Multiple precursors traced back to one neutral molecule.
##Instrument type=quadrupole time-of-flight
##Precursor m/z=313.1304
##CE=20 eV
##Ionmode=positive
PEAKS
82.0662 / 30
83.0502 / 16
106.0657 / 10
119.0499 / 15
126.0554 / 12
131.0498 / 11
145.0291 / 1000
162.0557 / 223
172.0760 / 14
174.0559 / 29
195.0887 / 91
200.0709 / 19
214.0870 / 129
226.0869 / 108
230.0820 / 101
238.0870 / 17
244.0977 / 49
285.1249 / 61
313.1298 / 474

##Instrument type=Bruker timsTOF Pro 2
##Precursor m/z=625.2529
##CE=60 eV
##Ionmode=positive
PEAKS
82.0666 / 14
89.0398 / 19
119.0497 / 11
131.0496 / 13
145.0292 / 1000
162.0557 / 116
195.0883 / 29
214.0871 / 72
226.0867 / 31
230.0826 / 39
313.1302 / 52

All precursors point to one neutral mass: 312.1231 from 313.1304 as [M+H]+; 312.1228 from 625.2529 as [2M+H]+.
1. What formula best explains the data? C16H16N4O3
2. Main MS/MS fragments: from the [M+H]+ precursor, 230.0820 C13H12NO3+, 226.0869 C14H12NO2+, 214.0870 C13H12NO2+, 162.0557 C9H8NO2+, 145.0291 C9H5O2+
3. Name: 1-(1-benzofuran-2-carbonyl)-3-[(1H-1,2,3-triazol-1-yl)methyl]pyrrolidin-3-ol
4. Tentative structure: C1N(C(=O)c2cc3ccccc3o2)CCC1(O)Cn1ccnn1
